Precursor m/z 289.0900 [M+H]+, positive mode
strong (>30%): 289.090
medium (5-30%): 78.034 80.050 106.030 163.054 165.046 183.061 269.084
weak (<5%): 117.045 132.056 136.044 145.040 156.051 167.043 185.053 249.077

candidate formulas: C14H10F2N4O (+1.6 ppm), C12H16O8 (-6.2 ppm), C11H16F4O2S (+7.0 ppm); 43 CHNOPSFCl formulas within 10 ppm
formula: C14H10F2N4O
smiles: n1cccc(C(=O)Nc2ccc3[nH]c(C(F)F)nc3c2)c1
instrument: Bruker timsTOF Pro 2
collision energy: stepped 20/40/60 eV
ccs: 169.5
